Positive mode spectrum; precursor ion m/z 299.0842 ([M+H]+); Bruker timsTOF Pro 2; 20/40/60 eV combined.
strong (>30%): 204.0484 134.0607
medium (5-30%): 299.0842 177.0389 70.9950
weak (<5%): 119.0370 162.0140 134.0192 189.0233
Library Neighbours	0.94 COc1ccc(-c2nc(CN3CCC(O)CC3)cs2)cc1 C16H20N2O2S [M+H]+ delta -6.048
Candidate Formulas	C16H14N2O2S (-2.3 ppm), C18H15ClO2 (+2.9 ppm), C8H13ClF2N6O2 (+4.2 ppm), C7H13F2N6O3P (+4.8 ppm); 52 CHNOPSFCl formulas within 10 ppm
Formula	C16H14N2O2S
Groups	methoxy; benzene ring; pyridine; thiazole
Smiles	c1(-c2nc(COc3ccccn3)cs2)ccc(OC)cc1
Name	2-{[2-(4-methoxyphenyl)-1,3-thiazol-4-yl]methoxy}pyridine
